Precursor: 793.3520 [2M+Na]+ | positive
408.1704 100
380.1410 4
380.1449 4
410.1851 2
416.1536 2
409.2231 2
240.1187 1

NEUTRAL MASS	385.1790
FORMULA	C24H23N3O2
INSTRUMENT	Bruker timsTOF Pro 2
COLLISION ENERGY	60 eV
CCS	279.8
